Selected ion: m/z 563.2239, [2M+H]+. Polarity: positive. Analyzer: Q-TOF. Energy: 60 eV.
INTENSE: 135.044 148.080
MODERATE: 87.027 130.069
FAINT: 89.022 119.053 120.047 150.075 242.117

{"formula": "C14H19NO3S", "smiles": "Cc1ccc(O)c(C(=O)N2CCS(=O)CCC2C)c1"}
